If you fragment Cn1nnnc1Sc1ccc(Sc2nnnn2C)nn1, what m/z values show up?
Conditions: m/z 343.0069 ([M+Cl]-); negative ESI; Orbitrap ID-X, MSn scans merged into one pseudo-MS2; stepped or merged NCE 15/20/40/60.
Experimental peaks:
42.0094 (100), 57.9754 (12), 115.0076 (79), 293.0128 (26)
